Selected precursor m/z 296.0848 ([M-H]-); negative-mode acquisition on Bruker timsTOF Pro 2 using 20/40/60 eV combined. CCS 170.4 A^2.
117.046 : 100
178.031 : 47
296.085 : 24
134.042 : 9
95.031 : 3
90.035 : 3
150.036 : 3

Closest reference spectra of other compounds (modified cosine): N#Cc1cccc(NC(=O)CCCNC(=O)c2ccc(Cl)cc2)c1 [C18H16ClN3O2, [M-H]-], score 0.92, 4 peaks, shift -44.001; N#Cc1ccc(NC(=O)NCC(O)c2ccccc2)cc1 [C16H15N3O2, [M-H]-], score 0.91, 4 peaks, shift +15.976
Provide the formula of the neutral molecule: C16H12FN3O2
Which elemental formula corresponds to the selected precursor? C16H11FN3O2-
Compound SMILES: N#Cc1cccc(NC(=O)CNC(=O)c2ccc(F)cc2)c1
